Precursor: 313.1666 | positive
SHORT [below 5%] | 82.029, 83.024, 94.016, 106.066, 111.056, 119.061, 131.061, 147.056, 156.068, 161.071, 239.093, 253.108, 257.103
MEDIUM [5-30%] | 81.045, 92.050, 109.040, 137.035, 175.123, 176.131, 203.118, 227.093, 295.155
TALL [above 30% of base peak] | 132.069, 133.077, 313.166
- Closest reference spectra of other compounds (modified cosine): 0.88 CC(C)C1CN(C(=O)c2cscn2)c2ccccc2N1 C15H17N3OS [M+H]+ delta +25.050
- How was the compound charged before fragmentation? [M+H]+
- Possible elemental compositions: C17H20N4O2 (+2.2 ppm), C13H28O6S (-4.3 ppm), C12H21ClN8 (+5.0 ppm), C15H30Cl2O2 (-9.5 ppm); 31 CHNOPSFCl formulas within 10 ppm
- Elemental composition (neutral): C17H20N4O2
- Which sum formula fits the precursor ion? C17H21N4O2+
- Fragmentation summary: 176.131 C11H16N2+, 133.077 C8H9N2+, 132.069 C8H8N2+
- What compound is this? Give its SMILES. COc1ccc(C(=O)N2CC(C(C)C)Nc3ccccc32)nn1
- MS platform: Bruker timsTOF Pro 2
- CE: 20/40/60 eV combined
- CCS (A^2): 173.7
